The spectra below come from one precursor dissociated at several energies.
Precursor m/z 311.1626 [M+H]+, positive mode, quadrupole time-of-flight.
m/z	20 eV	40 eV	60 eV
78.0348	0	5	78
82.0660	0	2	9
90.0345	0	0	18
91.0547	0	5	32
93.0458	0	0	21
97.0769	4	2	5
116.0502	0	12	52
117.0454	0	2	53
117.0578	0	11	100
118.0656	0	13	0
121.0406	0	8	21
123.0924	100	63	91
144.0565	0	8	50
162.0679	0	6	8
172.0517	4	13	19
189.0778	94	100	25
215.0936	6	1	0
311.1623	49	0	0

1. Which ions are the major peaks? 189.0778 C9H9N4O+; 172.0517 C9H6N3O+; 144.0565 C8H6N3+; 123.0924 C7H11N2+; 121.0406 C6H5N2O+; 117.0454 C7H5N2+; 93.0458 C5H5N2+; 90.0345 C6H4N+
2. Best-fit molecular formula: C16H18N6O
3. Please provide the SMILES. Cc1n[nH]c(C)c1C(C)NC(=O)c1ccc(-n2cccn2)nc1
